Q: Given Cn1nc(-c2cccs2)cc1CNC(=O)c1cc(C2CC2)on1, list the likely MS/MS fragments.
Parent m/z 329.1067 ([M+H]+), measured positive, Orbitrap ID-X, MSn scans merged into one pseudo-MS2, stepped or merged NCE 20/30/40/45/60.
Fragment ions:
329.106 : 100 [C16H17N4O2S+]; 220.054 : 5 [C10H10N3OS+]; 188.068 : 6; 177.048 : 73 [C9H9N2S+]; 165.048 : 39 [C8H9N2S+]; 164.040 : 4 [C8H8N2S+]; 150.037 : 3; 142.043 : 16; 136.022 : 8; 134.018 : 12; 110.006 : 5; 99.001 : 3; 91.054 : 4; 90.046 : 5; 89.038 : 3; 71.990 : 4
